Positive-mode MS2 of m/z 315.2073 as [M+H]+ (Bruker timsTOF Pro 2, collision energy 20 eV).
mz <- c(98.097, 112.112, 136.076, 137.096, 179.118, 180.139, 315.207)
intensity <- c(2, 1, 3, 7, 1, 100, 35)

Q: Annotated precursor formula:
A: C19H27N2O2+
Q: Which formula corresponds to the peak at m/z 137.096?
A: C9H13O+
Q: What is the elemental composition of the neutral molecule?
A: C19H26N2O2
Q: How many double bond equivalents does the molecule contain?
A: 8
Q: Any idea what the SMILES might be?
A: c1ccccc1NC(=O)CC(C)NC1C2CCOC2C12CCC2
